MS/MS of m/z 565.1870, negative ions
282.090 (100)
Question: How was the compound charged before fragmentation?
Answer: [2M-H]-
Question: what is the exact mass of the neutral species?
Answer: 283.0975
Question: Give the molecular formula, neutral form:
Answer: C14H18ClNO3
Question: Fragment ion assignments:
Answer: 282.090 C14H17ClNO3-
Question: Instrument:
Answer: Bruker timsTOF Pro 2
Question: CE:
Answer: 20 eV
Question: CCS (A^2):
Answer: 232.6
